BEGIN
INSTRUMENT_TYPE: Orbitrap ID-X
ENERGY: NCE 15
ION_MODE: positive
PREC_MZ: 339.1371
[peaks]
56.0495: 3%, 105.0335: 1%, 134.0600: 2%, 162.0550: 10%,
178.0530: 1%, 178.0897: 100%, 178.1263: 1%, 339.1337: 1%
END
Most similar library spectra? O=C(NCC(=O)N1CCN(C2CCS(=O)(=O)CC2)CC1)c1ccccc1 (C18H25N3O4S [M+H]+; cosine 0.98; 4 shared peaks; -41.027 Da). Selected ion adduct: [M+H]+. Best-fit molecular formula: C16H22N2O4S. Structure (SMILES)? CC(C)CS(=O)(=O)C1CN(C(=O)CNC(=O)c2ccccc2)C1.
